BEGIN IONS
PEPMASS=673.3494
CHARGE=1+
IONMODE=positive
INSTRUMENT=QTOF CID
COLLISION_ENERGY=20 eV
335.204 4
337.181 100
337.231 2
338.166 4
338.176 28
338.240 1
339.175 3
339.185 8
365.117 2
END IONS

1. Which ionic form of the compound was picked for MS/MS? [2M+H]+
2. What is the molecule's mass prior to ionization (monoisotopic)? 336.1699
3. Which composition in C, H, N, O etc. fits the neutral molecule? C18H20N6O
